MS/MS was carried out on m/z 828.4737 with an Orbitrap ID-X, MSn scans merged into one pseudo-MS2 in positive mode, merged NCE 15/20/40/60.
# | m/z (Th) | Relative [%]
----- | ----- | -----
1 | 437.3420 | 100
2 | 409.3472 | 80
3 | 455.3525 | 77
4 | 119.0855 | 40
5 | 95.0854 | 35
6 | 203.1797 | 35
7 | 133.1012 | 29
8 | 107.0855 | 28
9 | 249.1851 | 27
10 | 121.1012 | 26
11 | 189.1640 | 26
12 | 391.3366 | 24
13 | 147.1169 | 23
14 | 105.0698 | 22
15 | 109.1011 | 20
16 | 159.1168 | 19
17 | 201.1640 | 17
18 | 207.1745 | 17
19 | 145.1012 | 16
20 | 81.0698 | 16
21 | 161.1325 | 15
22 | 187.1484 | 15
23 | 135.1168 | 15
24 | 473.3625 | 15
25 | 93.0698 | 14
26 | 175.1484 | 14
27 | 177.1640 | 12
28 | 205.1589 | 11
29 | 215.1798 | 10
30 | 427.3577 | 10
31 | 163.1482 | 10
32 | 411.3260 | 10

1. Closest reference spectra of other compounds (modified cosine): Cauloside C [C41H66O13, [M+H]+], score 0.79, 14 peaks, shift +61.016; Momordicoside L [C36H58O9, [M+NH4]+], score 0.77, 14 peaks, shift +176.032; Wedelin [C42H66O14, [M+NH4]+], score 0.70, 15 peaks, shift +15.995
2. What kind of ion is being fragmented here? [M+NH4]+
3. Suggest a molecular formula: C42H66O15
4. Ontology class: Terpene glycosides
5. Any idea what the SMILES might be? C1CC2C(C)(C)C(OC3OC(C(=O)O)C(O)C(O)C3O)C(O)CC2(C)C2CC=C3C4CC(C)(C)CCC4(C(=O)OC4OC(CO)C(O)C(O)C4O)CCC3(C)C12C
